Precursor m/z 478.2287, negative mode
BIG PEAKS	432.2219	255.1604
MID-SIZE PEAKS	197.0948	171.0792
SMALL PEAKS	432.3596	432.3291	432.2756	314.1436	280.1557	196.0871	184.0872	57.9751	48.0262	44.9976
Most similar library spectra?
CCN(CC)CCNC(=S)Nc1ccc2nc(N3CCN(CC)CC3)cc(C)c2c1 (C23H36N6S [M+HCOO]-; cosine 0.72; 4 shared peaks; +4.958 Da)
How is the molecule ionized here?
[M+HCOO]-
Suggest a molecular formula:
C25H31N5S
Write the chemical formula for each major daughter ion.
432.2219 C25H30N5S-; 255.1604 C15H19N4-; 57.9751 CNS-
Identify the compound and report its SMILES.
N1(c2cc(C)c3cc(NC(=S)NCCc4cccc(C)c4)ccc3n2)CCN(C)CC1
Title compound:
3-[4-METHYL-2-(4-METHYLPIPERAZIN-1-YL)QUINOLIN-6-YL]-1-[2-(3-METHYLPHENYL)ETHYL]THIOUREA
Instrument:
Orbitrap ID-X
Which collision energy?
NCE 15/20/60 merged
